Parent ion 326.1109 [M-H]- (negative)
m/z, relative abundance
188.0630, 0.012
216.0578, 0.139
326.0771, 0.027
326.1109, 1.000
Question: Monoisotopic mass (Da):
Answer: 327.1183
Question: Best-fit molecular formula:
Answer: C18H15F2N3O
Question: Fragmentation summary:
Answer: 216.0578 C11H7FN3O-
Question: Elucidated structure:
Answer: Cc1ccc(F)cc1C(=O)NCc1ccc(-n2ccnc2)c(F)c1
Question: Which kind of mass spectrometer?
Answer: Orbitrap ID-X
Question: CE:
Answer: 20% (normalized)
